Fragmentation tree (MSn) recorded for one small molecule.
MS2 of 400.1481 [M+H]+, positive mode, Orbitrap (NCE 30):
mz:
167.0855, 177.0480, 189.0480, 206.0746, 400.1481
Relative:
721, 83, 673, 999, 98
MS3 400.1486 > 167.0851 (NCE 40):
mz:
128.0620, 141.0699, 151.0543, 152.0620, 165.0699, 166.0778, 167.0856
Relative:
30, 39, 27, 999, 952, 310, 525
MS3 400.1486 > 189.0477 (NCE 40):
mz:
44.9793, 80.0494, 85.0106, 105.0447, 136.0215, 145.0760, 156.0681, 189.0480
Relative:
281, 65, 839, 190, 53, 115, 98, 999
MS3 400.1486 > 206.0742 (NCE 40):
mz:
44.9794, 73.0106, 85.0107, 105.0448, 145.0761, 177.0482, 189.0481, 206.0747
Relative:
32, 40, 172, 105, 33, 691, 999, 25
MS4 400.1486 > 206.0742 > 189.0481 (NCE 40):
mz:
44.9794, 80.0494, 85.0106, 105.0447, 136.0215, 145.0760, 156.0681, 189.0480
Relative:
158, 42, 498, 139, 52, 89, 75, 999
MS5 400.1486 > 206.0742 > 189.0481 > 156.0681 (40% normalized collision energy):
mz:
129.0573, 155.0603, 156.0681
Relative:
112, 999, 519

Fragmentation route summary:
C24H22N3OS+ -(C11H11N3OS)-> C13H11+
C24H22N3OS+ -(C14H13NO)-> C10H9N2S+
C24H22N3OS+ -(C14H10O)-> C10H12N3S+ -(H3N)-> C10H9N2S+ -(HS)-> C10H8N2+
1. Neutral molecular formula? C24H21N3OS
2. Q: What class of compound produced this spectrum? Benzenoids > Benzene and substituted derivatives > Diphenylmethanes
3. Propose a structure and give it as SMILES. O=C(NCCc1csc(-c2ccccn2)n1)C(c1ccccc1)c1ccccc1
